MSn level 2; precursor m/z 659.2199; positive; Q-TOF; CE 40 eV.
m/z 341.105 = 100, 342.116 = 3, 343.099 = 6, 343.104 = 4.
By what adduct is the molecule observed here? [2M+Na]+
What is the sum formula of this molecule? C15H18N4O2S
